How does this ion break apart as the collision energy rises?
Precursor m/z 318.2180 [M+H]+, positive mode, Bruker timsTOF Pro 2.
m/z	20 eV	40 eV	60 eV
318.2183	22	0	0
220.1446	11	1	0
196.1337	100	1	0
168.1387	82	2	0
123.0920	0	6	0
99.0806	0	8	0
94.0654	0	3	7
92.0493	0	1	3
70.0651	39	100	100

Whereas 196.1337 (C11H18NO2+) is the most intense fragment under gentle conditions, 70.0651 (C4H8N+) prevails under harsh ones.
FRAGMENTS	220.1446 C12H18N3O+, 196.1337 C11H18NO2+, 168.1387 C10H18NO+, 70.0651 C4H8N+
FORMULA	C18H27N3O2
SMILES	CN(Cc1cccnc1)C(=O)C1CCCN1C(=O)CC(C)(C)C
